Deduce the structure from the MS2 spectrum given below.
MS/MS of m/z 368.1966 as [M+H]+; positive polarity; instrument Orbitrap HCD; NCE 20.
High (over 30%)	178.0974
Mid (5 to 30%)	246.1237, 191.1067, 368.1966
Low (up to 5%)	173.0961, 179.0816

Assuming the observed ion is [M+H]+, M is 368.1966 - 1.0073 = 367.1893 Da.
Filtering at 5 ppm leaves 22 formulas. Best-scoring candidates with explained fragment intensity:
C21H25N3O3 -0.7 ppm, 100%
C16H26ClN7O +1.6 ppm, 100%
C15H26N7O2P +2.1 ppm, 100%
C14H25N9OS -2.6 ppm, 100%
C14H22FN9O2 +3.5 ppm, 100%
Fragment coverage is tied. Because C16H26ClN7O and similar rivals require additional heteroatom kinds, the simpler C21H25N3O3 is chosen (-0.7 ppm; RDBE 11).
Subformula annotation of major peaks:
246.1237 C13H16N3O2+, loss of C8H10O
191.1067 C12H15O2+, loss of C9H11N3O
178.0974 C9H12N3O+, loss of C12H14O2
173.0961 C12H13O+, loss of C9H13N3O2
Annotated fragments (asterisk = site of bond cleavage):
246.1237 *CCCC(=O)N1CCCc2ccc(C(N)=O)nc21
191.1067 *C(=O)CCCOc1ccc(C)c(C)c1
178.0974 *N1CCCc2ccc(C(N)=O)nc21
What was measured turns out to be Cc1ccc(OCCCC(=O)N2CCCc3ccc(C(N)=O)nc32)cc1C, i.e. C21H25N3O3.
